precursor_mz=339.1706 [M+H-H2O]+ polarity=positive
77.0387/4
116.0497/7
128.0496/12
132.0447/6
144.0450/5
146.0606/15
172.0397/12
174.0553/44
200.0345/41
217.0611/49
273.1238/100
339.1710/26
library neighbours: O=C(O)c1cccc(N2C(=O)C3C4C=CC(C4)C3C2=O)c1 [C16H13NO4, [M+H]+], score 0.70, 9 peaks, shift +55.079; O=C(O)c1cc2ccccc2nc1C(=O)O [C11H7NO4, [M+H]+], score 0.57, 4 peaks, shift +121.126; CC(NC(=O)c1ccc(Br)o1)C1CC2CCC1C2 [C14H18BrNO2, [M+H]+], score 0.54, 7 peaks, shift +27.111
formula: C20H24N2O4
fragments: 273.1238 C15H17N2O3+, 217.0611 C11H9N2O3+, 200.0345 C11H6NO3+, 174.0553 C10H8NO2+, 172.0397 C10H6NO2+, 146.0606 C9H8NO+, 128.0496 C9H6N+, 116.0497 C8H6N+
smiles: O=C(Nc1ccc(C(=O)NC(C)CC)cc1)C1C2C=CC(C2)C1C(=O)O
instrument: Bruker timsTOF Pro 2
collision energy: stepped 20/40/60 eV
ccs: 189.5
